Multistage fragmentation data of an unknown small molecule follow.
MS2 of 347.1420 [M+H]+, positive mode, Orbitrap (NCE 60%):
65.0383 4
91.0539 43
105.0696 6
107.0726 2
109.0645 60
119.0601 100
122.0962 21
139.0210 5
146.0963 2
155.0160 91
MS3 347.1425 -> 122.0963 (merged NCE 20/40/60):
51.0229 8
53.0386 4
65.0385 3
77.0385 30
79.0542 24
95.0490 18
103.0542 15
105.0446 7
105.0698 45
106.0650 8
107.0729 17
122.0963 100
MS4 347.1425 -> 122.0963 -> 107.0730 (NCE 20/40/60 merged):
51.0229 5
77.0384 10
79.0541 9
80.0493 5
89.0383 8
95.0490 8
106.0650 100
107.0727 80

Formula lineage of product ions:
C18H23N2O3S+ -(C10H11NO3S)-> C8H12N+ -(CH3)-> C7H9N+
Question: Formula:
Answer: C18H22N2O3S
Question: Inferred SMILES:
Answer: C(CC(=O)Nc1c(C)cccc1C)NS(=O)(=O)c1ccc(C)cc1
